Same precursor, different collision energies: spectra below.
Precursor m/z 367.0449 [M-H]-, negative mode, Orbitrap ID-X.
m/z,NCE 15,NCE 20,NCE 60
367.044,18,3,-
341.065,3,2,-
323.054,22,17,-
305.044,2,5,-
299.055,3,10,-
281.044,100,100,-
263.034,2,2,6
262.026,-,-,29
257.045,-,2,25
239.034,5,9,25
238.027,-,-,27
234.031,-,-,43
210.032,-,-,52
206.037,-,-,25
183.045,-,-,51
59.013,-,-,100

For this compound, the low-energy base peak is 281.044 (C16H9O5-) and the high-energy base peak is 59.013 (C2H3O2-).
{"fragments": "323.054 C18H11O6-; 299.055 C16H11O6-; 281.044 C16H9O5-; 262.026 C16H6O4-; 257.045 C14H9O5-; 239.034 C14H7O4-; 238.027 C14H6O4-; 234.031 C15H6O3-", "formula": "C19H12O8", "class": "Anthracenes / Anthracenecarboxylic acids and derivatives", "smiles": "CC(=O)Oc1cccc2c1C(=O)c1c(OC(C)=O)cc(C(=O)O)cc1C2=O", "name": "Diacerein"}
